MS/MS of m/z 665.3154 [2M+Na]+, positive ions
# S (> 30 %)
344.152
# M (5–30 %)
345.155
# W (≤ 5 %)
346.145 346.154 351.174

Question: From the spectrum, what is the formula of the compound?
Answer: C15H23N5OS
Question: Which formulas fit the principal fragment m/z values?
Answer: 344.152 C15H23N5NaOS+
Question: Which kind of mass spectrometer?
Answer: Bruker timsTOF Pro 2
Question: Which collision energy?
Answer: 20 eV
Question: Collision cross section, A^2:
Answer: 253.2
